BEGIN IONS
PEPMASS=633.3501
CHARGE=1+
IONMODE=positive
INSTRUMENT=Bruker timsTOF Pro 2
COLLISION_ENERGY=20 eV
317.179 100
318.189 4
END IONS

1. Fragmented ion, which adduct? [2M+H]+
2. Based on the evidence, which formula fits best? C17H21FN4O
